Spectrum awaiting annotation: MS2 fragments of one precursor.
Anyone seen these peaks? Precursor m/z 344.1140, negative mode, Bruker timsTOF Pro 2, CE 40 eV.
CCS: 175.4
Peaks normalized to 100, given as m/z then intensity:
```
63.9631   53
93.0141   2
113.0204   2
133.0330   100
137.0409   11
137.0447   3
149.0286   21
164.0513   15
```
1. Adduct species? [M-H]-
2. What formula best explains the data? C16H21F2NO3S
3. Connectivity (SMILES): CC(NC(=O)CCS(=O)(=O)C1CCCC1)c1ccc(F)cc1F
